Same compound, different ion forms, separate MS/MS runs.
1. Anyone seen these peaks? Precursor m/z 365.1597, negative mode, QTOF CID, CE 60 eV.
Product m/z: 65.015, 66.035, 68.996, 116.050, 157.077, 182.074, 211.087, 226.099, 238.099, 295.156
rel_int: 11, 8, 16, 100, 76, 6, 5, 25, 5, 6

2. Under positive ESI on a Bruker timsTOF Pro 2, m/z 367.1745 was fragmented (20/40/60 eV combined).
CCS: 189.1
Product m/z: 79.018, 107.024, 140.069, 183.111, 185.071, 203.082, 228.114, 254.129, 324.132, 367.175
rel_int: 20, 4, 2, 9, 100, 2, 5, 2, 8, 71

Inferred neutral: 366.1670 from 365.1597 as [M-H]-, 366.1672 from 367.1745 as [M+H]+
1. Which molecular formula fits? C18H21F3N4O
2. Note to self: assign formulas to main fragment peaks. from the [M-H]- precursor, 226.099 C13H12N3O-, 157.077 C10H9N2-, 68.996 CF3-, 66.035 C4H4N-, 65.015 C3HN2-
3. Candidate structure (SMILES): CC(N1CCN(C(=O)c2cc(Cc3ccccc3)n[nH]2)CC1)C(F)(F)F
4. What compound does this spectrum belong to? 1-(3-benzyl-1H-pyrazole-5-carbonyl)-4-(1,1,1-trifluoropropan-2-yl)piperazine
